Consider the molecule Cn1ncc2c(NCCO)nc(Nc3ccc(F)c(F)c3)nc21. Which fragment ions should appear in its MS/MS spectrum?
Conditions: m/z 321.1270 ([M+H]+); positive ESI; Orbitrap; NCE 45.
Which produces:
          m/z Abundance [%]    assignment
      44.0495            41        C2H6N+
     123.0665            21
     124.0505            21
     167.0928            39
     260.0740            68    C12H8F2N5+
     277.1008            19   C12H11F2N6+
     303.1165           100   C14H13F2N6+
     321.1270            45  C14H15F2N6O+
